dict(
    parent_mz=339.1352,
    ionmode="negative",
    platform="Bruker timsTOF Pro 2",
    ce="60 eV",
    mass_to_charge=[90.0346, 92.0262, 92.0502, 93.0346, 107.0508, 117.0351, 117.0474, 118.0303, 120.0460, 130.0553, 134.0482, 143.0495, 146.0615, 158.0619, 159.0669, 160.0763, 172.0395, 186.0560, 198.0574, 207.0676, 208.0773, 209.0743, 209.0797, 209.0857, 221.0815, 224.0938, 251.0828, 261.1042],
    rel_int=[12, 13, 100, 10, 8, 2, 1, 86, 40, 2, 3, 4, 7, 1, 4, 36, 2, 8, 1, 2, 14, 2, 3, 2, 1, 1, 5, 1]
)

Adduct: [M-H]-
Formula: C19H20N2O4
Smiles: COc1ccc(C(NC(=O)c2ccc(C(=O)O)c(C)n2)C2CC2)cc1
